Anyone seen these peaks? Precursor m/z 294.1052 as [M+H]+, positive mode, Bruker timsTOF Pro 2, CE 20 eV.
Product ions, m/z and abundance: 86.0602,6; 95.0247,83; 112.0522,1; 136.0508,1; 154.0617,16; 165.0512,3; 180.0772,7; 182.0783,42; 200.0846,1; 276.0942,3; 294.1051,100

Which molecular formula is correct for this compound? C14H13F2N3O2
What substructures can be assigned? amide; alcohol; benzene ring; pyrrolidine; pyrazole; aryl fluoride
Exam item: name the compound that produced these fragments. 5-(3,4-difluorophenyl)-1-(1H-pyrazole-4-carbonyl)pyrrolidin-3-ol
Tentative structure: O=C(c1cn[nH]c1)N1CC(O)CC1c1ccc(F)c(F)c1
